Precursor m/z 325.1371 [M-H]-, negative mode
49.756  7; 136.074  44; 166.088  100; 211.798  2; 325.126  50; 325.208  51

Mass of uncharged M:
326.1442
Possible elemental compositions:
C16H20F2N2O3 (+0.5 ppm), C17H24FO3P (-1.0 ppm), C16H23FN2O2S (-6.3 ppm), C14H28ClO4P (+9.2 ppm); 43 CHNOPSFCl formulas within 10 ppm
Q: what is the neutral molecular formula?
C16H20F2N2O3
Elemental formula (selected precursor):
C16H19F2N2O3-
Fragment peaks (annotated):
166.088 C9H12NO2-
Q: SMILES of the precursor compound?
c1(C)cc(C2(C(=O)NC3CC4C(C3)C4(F)F)CCOCC2)on1
MS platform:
Bruker timsTOF Pro 2
Energy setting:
20 eV
Collision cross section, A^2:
182.4
